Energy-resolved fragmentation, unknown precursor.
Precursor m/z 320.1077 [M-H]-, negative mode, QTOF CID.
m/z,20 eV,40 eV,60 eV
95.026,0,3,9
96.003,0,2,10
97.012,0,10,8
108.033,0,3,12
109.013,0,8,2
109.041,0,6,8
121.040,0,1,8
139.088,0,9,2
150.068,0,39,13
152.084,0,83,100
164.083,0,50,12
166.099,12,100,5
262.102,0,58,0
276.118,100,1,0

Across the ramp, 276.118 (C14H18N3OS-) is the base peak at the low end and 152.084 (C7H10N3O-) at the high end.
FORMULA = C15H19N3O3S
SMILES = Cc1noc(C2CCCN(Cc3cc(C(=O)O)sc3C)C2)n1
NAME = 5-methyl-4-{[3-(3-methyl-1,2,4-oxadiazol-5-yl)piperidin-1-yl]methyl}thiophene-2-carboxylic acid
